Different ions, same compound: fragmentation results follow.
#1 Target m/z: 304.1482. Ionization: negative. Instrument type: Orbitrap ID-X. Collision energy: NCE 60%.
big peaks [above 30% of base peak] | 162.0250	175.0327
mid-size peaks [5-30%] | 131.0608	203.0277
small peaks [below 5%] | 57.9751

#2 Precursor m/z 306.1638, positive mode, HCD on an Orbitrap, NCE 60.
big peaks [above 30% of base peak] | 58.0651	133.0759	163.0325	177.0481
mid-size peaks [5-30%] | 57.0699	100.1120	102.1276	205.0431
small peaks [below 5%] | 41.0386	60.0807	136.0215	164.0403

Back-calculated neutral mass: 305.1555 from 304.1482 as [M-H]-; 305.1565 from 306.1638 as [M+H]+.
Best-fit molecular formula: C16H23N3OS. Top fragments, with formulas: from the [M-H]- precursor, 203.0277 C10H7N2OS-; 175.0327 C9H7N2S-; 162.0250 C8H6N2S-; 131.0608 C8H7N2-. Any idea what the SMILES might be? Cc1ccc2nc(SCC(=O)N(C(C)C)C(C)C)[nH]c2c1.
